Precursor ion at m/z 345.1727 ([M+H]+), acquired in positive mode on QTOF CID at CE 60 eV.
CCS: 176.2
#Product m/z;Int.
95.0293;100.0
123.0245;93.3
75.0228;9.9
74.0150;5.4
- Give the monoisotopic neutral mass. 344.1649
- Formula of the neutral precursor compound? C18H21FN4O2
- Precursor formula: C18H22FN4O2+
- Structure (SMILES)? n1cnc(N2CCCN(C(=O)c3cccc(F)c3)CC2)cc1OCC
